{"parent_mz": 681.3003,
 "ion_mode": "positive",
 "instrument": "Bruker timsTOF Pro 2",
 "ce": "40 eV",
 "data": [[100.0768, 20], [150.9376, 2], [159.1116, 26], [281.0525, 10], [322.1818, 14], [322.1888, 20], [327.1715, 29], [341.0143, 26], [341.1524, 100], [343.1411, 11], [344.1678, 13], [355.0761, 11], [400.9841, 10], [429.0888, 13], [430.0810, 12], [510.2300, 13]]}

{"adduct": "[2M+H]+", "formula": "C16H24N2O4S", "diagnostic_ions": "100.0768 = methylene-morpholinium", "smiles": "CC(=O)NCC1CN(C(C)c2ccc(S(C)(=O)=O)cc2)CCO1"}
